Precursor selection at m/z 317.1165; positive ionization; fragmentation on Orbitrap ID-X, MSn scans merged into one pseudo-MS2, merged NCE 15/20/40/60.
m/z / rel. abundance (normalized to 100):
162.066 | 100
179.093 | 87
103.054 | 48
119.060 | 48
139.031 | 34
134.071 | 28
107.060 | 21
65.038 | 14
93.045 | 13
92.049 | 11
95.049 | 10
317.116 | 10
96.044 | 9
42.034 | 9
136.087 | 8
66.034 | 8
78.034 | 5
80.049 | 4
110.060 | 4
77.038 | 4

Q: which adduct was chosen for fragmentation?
[M+H]+
Give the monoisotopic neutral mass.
316.1091
Assign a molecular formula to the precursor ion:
C16H18ClN4O+
What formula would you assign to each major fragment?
179.093 C8H11N4O+, 162.066 C8H8N3O+, 103.054 C8H7+
Fragment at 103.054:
C8H7+
What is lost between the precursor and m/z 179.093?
C8H7Cl
What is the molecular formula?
C16H17ClN4O
Double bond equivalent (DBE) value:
10
Functional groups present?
urea; benzene ring; aryl chloride
Predicted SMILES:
CC(NC(=O)N1CCc2nccnc2C1)c1cccc(Cl)c1
